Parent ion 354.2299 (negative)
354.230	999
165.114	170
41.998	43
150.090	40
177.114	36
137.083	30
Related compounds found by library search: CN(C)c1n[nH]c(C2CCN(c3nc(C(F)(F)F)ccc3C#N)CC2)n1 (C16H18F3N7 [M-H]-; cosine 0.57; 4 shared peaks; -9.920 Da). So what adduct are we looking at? [M-H]-. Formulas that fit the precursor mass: C20H29N5O (-0.1 ppm), C17H30FN5O2 (-3.3 ppm), C19H33NO5 (+3.7 ppm); 10 CHNOPSFCl formulas within 5 ppm. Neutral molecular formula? C20H29N5O. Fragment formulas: 165.114 C8H13N4-; 150.090 C7H10N4-; 41.998 CNO-. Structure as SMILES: Cc1ccc(C(C)(C)C(=O)N2CCC(c3nc(N(C)C)n[nH]3)CC2)cc1. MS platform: Orbitrap ID-X. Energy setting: merged NCE 20/45/60.
